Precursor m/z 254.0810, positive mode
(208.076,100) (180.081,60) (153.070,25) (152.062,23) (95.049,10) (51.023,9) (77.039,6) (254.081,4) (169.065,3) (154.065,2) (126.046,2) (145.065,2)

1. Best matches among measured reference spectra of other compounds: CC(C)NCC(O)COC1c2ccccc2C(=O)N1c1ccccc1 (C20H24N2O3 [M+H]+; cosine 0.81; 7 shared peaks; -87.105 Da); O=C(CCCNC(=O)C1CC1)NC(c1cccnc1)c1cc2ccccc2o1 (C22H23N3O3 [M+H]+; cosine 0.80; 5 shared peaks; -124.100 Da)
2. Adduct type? [M+H]+
3. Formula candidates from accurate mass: C7H12F5NO3 (0.0 ppm), C15H11NO3 (-0.7 ppm), C8H17ClN3O2P (-3.8 ppm), C9H17Cl2N3O (-4.5 ppm); 14 CHNOPSFCl formulas within 5 ppm
4. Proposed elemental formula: C15H11NO3
5. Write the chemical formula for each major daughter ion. 208.076 C14H10NO+, 180.081 C13H10N+, 77.039 C6H5+
6. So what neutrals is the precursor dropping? CH2O2 (formic acid (or H2O + CO)) to 208.076
7. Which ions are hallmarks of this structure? 77.039 = phenyl
8. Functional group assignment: carboxylic acid; benzene ring
9. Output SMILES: O=C(O)Cc1cccc2oc(-c3ccccc3)nc12
10. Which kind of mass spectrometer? Orbitrap ID-X, MSn scans merged into one pseudo-MS2
11. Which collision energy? merged NCE 20/30/40/60
